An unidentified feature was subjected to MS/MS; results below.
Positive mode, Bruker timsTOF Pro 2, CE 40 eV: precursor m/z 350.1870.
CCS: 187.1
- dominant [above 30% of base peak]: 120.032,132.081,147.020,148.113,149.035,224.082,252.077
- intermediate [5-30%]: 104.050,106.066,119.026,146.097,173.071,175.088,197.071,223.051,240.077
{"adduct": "[M+H]+", "formula": "C21H23N3O2", "smiles": "C(C)(C)(C)c1noc2ncc(C(=O)N(c3ccccc3)C3CC3C)cc12", "name": "3-tert-butyl-N-(2-methylcyclopropyl)-N-phenyl-[1,2]oxazolo[5,4-b]pyridine-5-carboxamide"}
